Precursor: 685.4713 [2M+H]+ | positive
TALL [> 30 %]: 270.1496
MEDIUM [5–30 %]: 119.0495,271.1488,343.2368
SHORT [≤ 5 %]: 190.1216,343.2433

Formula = C21H30N2O2
Smiles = CCC(C)NC(=O)c1cccc(CNC(=O)CC2CC3CCC2C3)c1
Instrument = Bruker timsTOF Pro 2
Collision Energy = 60 eV
Ccs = 272.6
